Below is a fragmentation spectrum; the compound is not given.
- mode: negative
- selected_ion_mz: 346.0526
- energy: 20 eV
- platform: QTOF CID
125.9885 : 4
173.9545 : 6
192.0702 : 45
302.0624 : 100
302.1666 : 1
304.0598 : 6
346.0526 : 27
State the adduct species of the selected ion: [M-H]-
Determine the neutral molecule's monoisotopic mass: 347.0594
Which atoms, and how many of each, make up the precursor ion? C14H17ClNO5S-
Can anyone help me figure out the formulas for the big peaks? 302.0624 C13H17ClNO3S-; 192.0702 C7H14NO3S-; 173.9545 C6H3ClO2S-
Peak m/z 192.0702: C7H14NO3S-
What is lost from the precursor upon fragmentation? CO2 (carbon dioxide) to 302.0624
Which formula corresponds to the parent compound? C14H18ClNO5S
What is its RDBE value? 6
Which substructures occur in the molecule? carboxylic acid; sulfonamide; benzene ring; aryl chloride
Proposed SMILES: CC1CCN(S(=O)(=O)c2cc(Cl)cc(C(=O)O)c2)CC(C)O1
